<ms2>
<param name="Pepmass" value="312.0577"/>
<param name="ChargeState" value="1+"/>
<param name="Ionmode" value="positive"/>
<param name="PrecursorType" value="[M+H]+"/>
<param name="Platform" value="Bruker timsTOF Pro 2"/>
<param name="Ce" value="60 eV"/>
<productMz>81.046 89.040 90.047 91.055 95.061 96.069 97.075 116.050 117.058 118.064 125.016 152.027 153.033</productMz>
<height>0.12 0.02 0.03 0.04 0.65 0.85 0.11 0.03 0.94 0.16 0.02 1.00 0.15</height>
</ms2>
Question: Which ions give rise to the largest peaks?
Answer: 152.027 C6H6N3S+, 117.058 C8H7N+, 116.050 C8H6N+, 96.069 C5H8N2+, 95.061 C5H7N2+, 91.055 C7H7+, 90.047 C7H6+, 81.046 C4H5N2+
Question: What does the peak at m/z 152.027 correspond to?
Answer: C6H6N3S+
Question: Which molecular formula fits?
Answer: C13H14ClN3O2S
Question: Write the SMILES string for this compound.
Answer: Cc1n[nH]c(C)c1S(=O)(=O)N1CCc2c(Cl)cccc21
